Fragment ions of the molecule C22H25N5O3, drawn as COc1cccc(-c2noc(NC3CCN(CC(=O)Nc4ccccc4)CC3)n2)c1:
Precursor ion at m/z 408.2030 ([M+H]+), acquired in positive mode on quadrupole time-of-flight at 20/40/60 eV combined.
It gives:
strong (>30%): 139.0871 [C7H11N2O+] 175.0509 [C9H7N2O2+] 260.1400 [C14H18N3O2+] 408.2035 [C22H26N5O3+]
medium (5-30%): 77.0386 [C6H5+] 84.0809 [C5H10N+] 92.0258 [C4H2N3+] 96.0809 [C6H10N+] 106.0653 [C7H8N+] 107.0494 [C7H7O+] 149.0716 [C8H9N2O+] 217.1339 [C13H17N2O+] 244.1087 [C13H14N3O2+] 287.1500 [C15H19N4O2+]
weak (<5%): 96.0443 [C5H6NO+]
CCS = 195.2
